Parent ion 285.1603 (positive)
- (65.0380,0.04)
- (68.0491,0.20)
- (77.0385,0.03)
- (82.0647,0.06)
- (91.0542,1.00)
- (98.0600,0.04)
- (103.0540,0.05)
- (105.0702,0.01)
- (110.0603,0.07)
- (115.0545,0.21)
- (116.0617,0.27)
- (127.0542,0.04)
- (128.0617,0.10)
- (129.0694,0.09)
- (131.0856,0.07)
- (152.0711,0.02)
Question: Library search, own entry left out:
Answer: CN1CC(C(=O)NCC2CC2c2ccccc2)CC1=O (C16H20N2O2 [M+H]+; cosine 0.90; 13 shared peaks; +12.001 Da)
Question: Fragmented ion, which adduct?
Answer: [M+H]+
Question: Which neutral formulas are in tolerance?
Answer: C10H20N8S (-0.5 ppm), C17H20N2O2 (+1.9 ppm), C16H25ClO2 (-4.5 ppm), C9H25ClN6S (-6.9 ppm), C11H25ClN2O4 (+9.6 ppm); 23 CHNOPSFCl formulas within 10 ppm
Question: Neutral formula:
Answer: C17H20N2O2
Question: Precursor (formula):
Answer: C17H21N2O2+
Question: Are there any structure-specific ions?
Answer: 91.0542 = benzyl/tropylium
Question: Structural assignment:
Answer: Cc1noc(C)c1CNC(=O)C1CC(c2ccccc2)C1
Question: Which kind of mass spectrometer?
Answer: Bruker timsTOF Pro 2
Question: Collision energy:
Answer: 60 eV
Question: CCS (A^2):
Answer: 167.1
